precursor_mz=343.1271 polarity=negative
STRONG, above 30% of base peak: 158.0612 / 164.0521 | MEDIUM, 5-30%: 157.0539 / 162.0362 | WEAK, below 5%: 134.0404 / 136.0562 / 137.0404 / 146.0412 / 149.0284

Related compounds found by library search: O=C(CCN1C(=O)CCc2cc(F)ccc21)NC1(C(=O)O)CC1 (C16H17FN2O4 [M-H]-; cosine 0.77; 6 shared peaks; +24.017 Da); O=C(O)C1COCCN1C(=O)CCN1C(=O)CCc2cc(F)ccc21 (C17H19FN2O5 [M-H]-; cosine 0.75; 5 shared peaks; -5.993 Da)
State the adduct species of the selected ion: [M-H]-
Mass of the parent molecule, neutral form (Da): 344.1336
Candidate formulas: C19H18F2N2O2 (+2.2 ppm), C19H21FN2OS (-4.3 ppm), C14H18F6N2O (+5.9 ppm), C15H24ClF3O3 (-6.5 ppm), C14H27ClFO4P (+7.0 ppm); 72 CHNOPSFCl formulas within 10 ppm
Determine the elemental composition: C19H18F2N2O2
Elucidated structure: CC(NC(=O)CCc1ccc(F)cc1F)c1ccc2c(c1)CC(=O)N2
Instrument: Bruker timsTOF Pro 2
Collision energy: 40 eV
CCS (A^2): 184.3
